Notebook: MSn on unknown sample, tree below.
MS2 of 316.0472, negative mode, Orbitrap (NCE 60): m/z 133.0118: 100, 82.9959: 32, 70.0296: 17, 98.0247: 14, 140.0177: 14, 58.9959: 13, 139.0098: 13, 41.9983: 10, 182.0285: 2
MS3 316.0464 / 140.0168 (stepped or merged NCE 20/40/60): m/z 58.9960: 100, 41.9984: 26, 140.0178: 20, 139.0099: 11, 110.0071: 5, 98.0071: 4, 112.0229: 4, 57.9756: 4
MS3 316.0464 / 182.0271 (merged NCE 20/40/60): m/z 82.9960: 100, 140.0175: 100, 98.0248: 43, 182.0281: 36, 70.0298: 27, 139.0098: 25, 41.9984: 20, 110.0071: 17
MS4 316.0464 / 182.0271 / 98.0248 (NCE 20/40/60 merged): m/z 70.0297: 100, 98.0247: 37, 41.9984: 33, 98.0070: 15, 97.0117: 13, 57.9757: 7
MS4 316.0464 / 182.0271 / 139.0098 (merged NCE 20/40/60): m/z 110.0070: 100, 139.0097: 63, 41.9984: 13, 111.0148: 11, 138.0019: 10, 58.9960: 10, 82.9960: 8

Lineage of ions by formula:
C16H14NO2S2-, minus C10H8OS gives C6H6NOS-
C16H14NO2S2-, minus C8H6S gives C8H8NO2S-, minus C4H4S gives C4H4NO2-
C16H14NO2S2-, minus C8H6S gives C8H8NO2S-, minus C2H3O gives C6H5NOS-
Q: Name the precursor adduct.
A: [M-H]-
Q: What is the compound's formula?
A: C16H15NO2S2
Q: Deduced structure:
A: CC(O)(CNC(=O)c1ccsc1)c1cc2ccccc2s1
